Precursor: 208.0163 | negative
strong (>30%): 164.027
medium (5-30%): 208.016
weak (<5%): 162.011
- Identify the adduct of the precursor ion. [M-H]-
- Predicted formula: C10H8ClNO2
- Annotate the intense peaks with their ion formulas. 164.027 C9H7ClN-
- What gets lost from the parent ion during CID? CO2 (carbon dioxide) to 164.027
- Top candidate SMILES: c1(Cl)ccc2[nH]cc(CC(=O)O)c2c1
- What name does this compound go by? 5-Chloroindole-3-acetic acid
- Which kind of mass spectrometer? Orbitrap ID-X
- Energy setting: merged NCE 15/20/60
